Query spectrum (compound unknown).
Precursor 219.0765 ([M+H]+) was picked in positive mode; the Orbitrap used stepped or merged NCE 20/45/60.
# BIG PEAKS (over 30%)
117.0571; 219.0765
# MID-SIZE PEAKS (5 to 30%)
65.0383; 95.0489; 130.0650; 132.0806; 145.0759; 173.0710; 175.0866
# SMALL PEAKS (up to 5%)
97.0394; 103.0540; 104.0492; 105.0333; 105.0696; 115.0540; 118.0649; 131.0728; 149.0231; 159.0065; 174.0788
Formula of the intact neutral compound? C11H10N2O3. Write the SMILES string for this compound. c1(=O)[nH]cc(C)n1-c1ccc(C(=O)O)cc1.
